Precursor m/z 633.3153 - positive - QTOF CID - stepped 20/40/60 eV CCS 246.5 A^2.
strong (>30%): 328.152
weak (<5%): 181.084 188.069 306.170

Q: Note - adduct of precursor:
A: [2M+Na]+
Q: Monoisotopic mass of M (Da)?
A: 305.1627
Q: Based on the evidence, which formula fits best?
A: C17H23NO4
Q: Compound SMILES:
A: CC1CCC(CCC(=O)NC(Cc2ccccc2)C(=O)O)O1
